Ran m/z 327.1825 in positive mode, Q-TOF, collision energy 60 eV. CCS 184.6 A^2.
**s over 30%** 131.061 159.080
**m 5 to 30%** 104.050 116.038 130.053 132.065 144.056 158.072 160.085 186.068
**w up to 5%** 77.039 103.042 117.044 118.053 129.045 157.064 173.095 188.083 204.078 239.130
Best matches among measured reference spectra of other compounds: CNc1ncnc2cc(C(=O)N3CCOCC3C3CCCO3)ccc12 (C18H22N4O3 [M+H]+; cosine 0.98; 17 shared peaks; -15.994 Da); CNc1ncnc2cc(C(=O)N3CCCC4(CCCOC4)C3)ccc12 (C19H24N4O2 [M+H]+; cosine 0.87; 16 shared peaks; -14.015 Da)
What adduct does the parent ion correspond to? [M+H]+
State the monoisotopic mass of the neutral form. 326.1743
Candidate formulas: C15H23FN4O3 (-0.6 ppm), C15H31FO2S2 (+0.8 ppm), C18H22N4O2 (+2.9 ppm), C17H26O6 (+7.0 ppm), C16H32Cl2O2 (-8.3 ppm); 32 CHNOPSFCl formulas within 10 ppm
Write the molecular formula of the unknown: C18H22N4O2
Product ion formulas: 158.072 C9H8N3+, 144.056 C8H6N3+, 131.061 C8H7N2+
Determine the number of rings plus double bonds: 10
Proposed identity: N-methyl-7-[2-(oxolan-2-yl)pyrrolidine-1-carbonyl]quinazolin-4-amine
In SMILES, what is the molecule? CNc1ncnc2cc(C(=O)N3CCCC3C3CCCO3)ccc12
